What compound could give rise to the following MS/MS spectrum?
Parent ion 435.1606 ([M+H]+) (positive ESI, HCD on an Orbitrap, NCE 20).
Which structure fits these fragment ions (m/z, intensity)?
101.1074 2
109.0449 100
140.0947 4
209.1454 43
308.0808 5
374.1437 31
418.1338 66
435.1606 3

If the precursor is [M+H]+, then M = 435.1606 - 1.0073 = 434.1533 Da.
Elemental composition C21H24ClFN4O3 (+2.8 ppm, RDBE 11), picked from 108 formulas within 5 ppm.
Fragment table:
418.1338 C21H22ClFN3O3+, loss of ammonia (H3N)
374.1437 C20H22ClFN3O+, loss of CH3NO2
209.1454 C12H18FN2+, loss of C9H7ClN2O3
140.0947 C7H12N2O+, loss of C14H13ClFN2O2
109.0449 C7H6F+, loss of C14H19ClN4O3; fluorobenzyl
Which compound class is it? Benzenoids > Benzene and substituted derivatives > N-phenylureas
The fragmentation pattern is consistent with CC1CN(Cc2ccc(F)cc2)CCN1C(=O)COc1ccc(Cl)cc1NC(N)=O, formula C21H24ClFN4O3.
